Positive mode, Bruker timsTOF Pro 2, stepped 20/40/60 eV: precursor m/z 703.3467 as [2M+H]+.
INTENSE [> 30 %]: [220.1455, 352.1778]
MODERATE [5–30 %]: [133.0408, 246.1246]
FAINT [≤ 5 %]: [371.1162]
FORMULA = C19H21N5O2
PRECURSOR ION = C38H43N10O4+
FRAGMENTS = 352.1778 C19H22N5O2+; 220.1455 C12H18N3O+; 133.0408 C7H5N2O+
SMILES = Cc1[nH]c(C#N)cc1C(=O)N1CC2CCCC2(c2nnc(C3CC3)o2)C1
